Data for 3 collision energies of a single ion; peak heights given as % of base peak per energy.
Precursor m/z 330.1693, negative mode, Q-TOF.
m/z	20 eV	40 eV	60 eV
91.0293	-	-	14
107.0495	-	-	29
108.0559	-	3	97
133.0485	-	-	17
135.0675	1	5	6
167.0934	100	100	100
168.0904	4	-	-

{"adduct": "[M-H]-", "fragments": "167.0934 C7H11N4O-; 108.0559 C5H6N3-; 91.0293 C5H3N2-", "formula": "C15H21N7O2", "smiles": "COC1CN(C(=O)Nc2cncc(N(C)C)c2)CC1c1c[nH]nn1"}
